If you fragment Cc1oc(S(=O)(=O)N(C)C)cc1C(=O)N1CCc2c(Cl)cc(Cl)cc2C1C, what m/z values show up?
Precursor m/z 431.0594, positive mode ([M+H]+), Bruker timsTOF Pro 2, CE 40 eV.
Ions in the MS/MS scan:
m/z 216.033: 100 (C8H10NO4S+)
m/z 124.076: 18 (C7H10NO+)
m/z 96.081: 10
m/z 199.008: 9 (C10H9Cl2+)
m/z 164.039: 7
m/z 108.012: 7 (C2H6NO2S+)
m/z 152.071: 6 (C8H10NO2+)
m/z 109.029: 6 (C6H5O2+)
m/z 82.065: 4 (C5H8N+)
m/z 431.056: 3 (C18H21Cl2N2O4S+)
m/z 92.017: 3 (C2H6NOS+)
m/z 163.031: 3 (C10H8Cl+)
m/z 129.070: 3 (C10H9+)
